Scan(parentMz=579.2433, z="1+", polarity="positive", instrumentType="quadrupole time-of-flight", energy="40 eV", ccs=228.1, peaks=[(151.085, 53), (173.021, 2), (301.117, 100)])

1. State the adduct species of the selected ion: [2M+Na]+
2. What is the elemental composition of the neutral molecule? C14H18N2O4
3. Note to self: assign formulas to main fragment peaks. 301.117 C14H18N2NaO4+; 151.085 C6H12N2NaO+
4. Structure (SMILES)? CNC(=O)C1CCCN1C(=O)c1cc(OC)ccc1O
